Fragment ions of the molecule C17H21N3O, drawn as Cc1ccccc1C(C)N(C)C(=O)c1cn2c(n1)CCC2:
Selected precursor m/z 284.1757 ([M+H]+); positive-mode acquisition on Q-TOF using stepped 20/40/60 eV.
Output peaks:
[91.0554,6]
[107.0254,5]
[107.0612,4]
[117.0704,3]
[119.0864,20]
[135.0560,100]
[148.0874,3]
[166.0984,62]
